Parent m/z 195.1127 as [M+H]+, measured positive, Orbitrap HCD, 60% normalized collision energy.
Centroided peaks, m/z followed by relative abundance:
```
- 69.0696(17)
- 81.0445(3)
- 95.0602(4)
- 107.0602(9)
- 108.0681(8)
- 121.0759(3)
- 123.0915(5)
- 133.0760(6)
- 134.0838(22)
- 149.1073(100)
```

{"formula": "C10H14N2O2", "smiles": "CC1CCCn2c(CC(=O)O)cnc21"}
